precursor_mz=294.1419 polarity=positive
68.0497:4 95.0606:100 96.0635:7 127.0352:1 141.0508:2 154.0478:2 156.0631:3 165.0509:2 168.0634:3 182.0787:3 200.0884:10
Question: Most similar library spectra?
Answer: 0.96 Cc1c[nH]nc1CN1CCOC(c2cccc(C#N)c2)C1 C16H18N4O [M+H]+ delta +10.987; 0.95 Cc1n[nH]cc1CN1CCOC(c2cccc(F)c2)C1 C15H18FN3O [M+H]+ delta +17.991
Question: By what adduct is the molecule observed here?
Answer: [M+H]+
Question: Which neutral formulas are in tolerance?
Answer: C10H15N9O2 (-0.8 ppm), C15H17F2N3O (+2.2 ppm), C9H20ClN7O2 (-7.1 ppm); 20 CHNOPSFCl formulas within 10 ppm
Question: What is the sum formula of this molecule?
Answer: C15H17F2N3O
Question: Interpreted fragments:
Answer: 200.0884 C10H12F2NO+; 95.0606 C5H7N2+; 68.0497 C4H6N+
Question: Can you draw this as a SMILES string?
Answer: [nH]1cc(C)c(CN2CCOC(c3ccc(F)c(F)c3)C2)n1
Question: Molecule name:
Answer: 2-(3,4-difluorophenyl)-4-[(4-methyl-1H-pyrazol-3-yl)methyl]morpholine
Question: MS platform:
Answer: Bruker timsTOF Pro 2
Question: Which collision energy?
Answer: 40 eV
Question: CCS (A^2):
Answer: 168.3
